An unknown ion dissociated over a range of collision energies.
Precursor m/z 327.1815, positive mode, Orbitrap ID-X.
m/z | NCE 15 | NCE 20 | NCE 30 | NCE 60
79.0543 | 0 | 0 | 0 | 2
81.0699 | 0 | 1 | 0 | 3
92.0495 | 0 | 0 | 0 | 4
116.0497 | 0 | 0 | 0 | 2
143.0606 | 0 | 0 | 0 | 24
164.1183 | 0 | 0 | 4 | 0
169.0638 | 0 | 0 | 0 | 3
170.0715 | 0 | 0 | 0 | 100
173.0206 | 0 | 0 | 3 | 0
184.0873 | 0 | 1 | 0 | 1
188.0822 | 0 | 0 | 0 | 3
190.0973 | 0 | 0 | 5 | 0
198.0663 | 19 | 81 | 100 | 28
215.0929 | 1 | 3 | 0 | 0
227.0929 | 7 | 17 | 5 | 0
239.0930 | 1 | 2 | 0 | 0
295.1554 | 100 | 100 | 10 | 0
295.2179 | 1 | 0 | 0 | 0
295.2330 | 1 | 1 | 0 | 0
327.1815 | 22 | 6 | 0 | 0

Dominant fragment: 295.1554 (C17H19N4O+) at low energy, 170.0715 (C10H8N3+) at high energy.
ADDUCT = [M+H]+
FRAGMENTS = 295.1554 C17H19N4O+, 227.0929 C12H11N4O+, 198.0663 C11H8N3O+, 170.0715 C10H8N3+, 143.0606 C9H7N2+
FORMULA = C18H22N4O2
SMILES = COC1(C)CCN(C(=O)c2cccc(Nc3cnccn3)c2)CC1
